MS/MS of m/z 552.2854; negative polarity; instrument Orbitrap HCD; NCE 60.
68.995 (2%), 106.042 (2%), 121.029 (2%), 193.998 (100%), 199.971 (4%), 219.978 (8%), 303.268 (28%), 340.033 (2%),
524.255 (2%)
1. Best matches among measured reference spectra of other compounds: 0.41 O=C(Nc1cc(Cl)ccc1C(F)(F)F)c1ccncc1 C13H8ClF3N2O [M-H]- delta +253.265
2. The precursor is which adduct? [M-H]-
3. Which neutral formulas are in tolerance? C27H41F6N3S (+0.2 ppm), C31H43ClF3NO2 (-1.4 ppm), C30H35N9O2 (+2.4 ppm), C21H46F3N5O4S2 (-3.0 ppm), C19H40F5N9O2S (-3.4 ppm); 125 CHNOPSFCl formulas within 5 ppm
4. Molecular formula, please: C31H43ClF3NO2
5. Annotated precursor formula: C31H42ClF3NO2-
6. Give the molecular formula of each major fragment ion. 303.268 C21H35O-, 219.978 C8H2ClF3NO-, 193.998 C7H4ClF3N-
7. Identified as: CTPB
8. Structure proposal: CCCCCCCCCCCCCCCc1cccc(OCC)c1C(=O)Nc1ccc(Cl)c(C(F)(F)F)c1
